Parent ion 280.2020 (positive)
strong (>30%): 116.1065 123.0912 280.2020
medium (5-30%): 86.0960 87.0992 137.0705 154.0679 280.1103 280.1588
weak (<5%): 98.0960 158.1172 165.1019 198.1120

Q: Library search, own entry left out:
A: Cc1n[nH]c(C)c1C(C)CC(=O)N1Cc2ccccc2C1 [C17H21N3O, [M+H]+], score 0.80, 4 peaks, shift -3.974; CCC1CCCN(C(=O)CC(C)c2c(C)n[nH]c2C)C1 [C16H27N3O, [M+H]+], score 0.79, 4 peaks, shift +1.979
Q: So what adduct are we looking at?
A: [M+H]+
Q: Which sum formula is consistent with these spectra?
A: C15H25N3O2
Q: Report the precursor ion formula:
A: C15H26N3O2+
Q: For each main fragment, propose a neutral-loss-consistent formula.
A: 165.1019 C9H13N2O+, 158.1172 C8H16NO2+, 123.0912 C7H11N2+, 116.1065 C6H14NO+, 98.0960 C6H12N+, 86.0960 C5H12N+
Q: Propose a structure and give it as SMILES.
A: CCC1CN(C(=O)CC(C)c2c(C)n[nH]c2C)CC1O
Q: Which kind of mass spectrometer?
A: Orbitrap ID-X
Q: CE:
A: NCE 20
